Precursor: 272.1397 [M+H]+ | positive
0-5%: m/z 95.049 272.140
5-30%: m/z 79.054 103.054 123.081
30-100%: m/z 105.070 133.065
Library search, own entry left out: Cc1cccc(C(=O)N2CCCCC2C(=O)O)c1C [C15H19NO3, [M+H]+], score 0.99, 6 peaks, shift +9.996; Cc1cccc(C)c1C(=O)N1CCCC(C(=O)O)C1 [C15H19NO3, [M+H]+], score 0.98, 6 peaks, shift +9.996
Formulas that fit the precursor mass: C8H17N9S (-1.3 ppm), C15H17N3O2 (+1.3 ppm), C10H20F3N3S (-2.1 ppm), C13H22NO3P (-4.8 ppm); 10 CHNOPSFCl formulas within 5 ppm
Which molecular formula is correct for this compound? C15H17N3O2
Precursor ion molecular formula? C15H18N3O2+
Annotate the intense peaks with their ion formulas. 133.065 C9H9O+, 105.070 C8H9+, 103.054 C8H7+
Structure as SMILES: Cc1cccc(C(=O)NCc2noc(C3CC3)n2)c1C
Which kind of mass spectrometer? Orbitrap ID-X
Which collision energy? stepped or merged NCE 15/20/60
